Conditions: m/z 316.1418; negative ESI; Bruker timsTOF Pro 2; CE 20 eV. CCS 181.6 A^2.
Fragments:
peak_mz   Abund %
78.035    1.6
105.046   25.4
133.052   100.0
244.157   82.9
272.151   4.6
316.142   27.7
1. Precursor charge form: [M-H]-
2. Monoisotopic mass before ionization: 317.1488
3. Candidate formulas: C14H27Cl2F2N (+0.7 ppm), C15H19N5O3 (+0.9 ppm), C12H20FN5O4 (-2.7 ppm), C15H22ClF2N3 (+6.4 ppm), C9H24ClN5O5 (+7.8 ppm); 31 CHNOPSFCl formulas within 10 ppm
4. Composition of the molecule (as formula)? C15H19N5O3
5. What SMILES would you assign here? Cn1nnc2c(C(=O)N(CC(=O)O)C3CCCCC3)ccnc21
